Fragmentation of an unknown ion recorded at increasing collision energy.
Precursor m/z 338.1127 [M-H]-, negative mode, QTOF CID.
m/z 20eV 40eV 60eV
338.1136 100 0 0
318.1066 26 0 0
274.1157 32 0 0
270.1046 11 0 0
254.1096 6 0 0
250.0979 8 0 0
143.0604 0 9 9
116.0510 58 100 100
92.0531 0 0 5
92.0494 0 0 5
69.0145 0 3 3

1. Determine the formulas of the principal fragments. 318.1066 C16H14F2N3O2-, 274.1157 C15H14F2N3-, 270.1046 C15H13FN3O-
2. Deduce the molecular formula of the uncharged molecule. C16H16F3N3O2
3. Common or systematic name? (3S,4S)-1-[(1-phenyl-1H-pyrazol-3-yl)methyl]-4-(trifluoromethyl)pyrrolidine-3-carboxylic acid
4. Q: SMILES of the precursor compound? c1ccccc1-n1ccc(CN2CC(C(=O)O)C(C(F)(F)F)C2)n1
